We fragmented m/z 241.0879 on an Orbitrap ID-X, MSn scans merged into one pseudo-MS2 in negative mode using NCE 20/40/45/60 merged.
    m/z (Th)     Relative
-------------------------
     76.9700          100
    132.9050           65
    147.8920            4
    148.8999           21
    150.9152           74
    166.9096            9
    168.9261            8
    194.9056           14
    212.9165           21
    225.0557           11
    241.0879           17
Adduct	[M-H]-
Formula	C15H14O3
Precursor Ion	C15H13O3-
Fragments	225.0557 C14H9O3-
Np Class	Shikimates and Phenylpropanoids / Stilbenoids / Monomeric stilbenes
Smiles	COc1cc(O)cc(C=Cc2ccc(O)cc2)c1
Name	Pinostilbene
